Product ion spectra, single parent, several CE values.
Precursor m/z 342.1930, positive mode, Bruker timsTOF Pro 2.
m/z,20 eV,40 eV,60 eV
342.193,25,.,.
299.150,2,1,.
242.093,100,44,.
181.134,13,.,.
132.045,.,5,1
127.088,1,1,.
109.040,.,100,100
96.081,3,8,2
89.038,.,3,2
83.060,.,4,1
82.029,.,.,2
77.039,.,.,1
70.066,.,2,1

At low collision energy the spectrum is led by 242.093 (C13H12N3O2+); at high energy, 109.040 (C5H5N2O+) takes over.
Adduct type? [M+H]+
Give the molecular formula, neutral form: C18H23N5O2
Deduced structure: CN1CCN(C(=O)c2ccc(CNC(=O)c3cnn(C)c3)cc2)CC1
